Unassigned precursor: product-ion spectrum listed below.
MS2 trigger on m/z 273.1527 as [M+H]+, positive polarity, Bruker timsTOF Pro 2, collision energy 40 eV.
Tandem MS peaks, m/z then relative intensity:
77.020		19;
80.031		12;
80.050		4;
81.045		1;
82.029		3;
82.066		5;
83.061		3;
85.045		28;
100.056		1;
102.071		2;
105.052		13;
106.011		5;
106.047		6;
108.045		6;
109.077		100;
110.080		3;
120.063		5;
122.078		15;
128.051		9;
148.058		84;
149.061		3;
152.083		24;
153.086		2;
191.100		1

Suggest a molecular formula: C12H18F2N4O. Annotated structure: Cn1cc(CCNC(=O)N2CCCC2C(F)F)cn1.
